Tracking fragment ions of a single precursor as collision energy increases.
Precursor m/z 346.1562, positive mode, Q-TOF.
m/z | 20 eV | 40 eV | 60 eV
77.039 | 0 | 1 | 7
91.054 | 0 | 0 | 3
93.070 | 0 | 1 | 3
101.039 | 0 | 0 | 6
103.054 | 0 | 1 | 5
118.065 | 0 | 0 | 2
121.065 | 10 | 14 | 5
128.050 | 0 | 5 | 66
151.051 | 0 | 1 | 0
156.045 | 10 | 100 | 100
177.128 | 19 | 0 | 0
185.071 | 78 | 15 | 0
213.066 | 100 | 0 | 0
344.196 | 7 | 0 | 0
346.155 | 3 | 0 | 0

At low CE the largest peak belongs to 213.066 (C12H9N2O2+); by high CE, 156.045 (C10H6NO+) is largest.
{"adduct": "[M+H]+", "formula": "C21H19N3O2", "name": "N-[2-oxo-2-(1,2,3,4-tetrahydroquinolin-1-yl)ethyl]quinoline-8-carboxamide", "smiles": "O=C(NCC(=O)N1CCCc2ccccc21)c1cccc2cccnc12"}
